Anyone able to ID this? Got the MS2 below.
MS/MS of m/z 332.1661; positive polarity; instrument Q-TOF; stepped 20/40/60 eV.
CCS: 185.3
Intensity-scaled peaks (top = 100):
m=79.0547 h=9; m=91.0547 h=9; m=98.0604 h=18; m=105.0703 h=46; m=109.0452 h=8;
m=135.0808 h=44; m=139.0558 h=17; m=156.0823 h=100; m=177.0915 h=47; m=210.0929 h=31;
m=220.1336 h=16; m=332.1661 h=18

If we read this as [M+H]+, the neutral should be 332.1661 - 1.0073 = 331.1588 Da.
Formula: C19H22FNO3, +1.4 ppm, RDBE 9 (one of 40 candidates at 10 ppm).
Peak-by-peak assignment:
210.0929 C11H13FNO2+, loss of C8H10O
177.0915 C11H13O2+, loss of C8H10FNO
156.0823 C8H11FNO+, loss of C11H12O2
139.0558 C8H8FO+, loss of C11H15NO2
135.0808 C9H11O+, loss of C10H12FNO2
105.0703 C8H9+, loss of C11H14FNO3
98.0604 C5H8NO+, loss of C14H15FO2
Structural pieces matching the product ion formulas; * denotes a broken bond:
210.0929 *CCC(=O)NCCOc1ccccc1F
177.0915 *C(=O)CCOc1cc(C)ccc1C
156.0823 *NCCOc1ccccc1F
139.0558 *CCOc1ccccc1F
What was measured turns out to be Cc1ccc(C)c(OCCC(=O)NCCOc2ccccc2F)c1, i.e. C19H22FNO3.
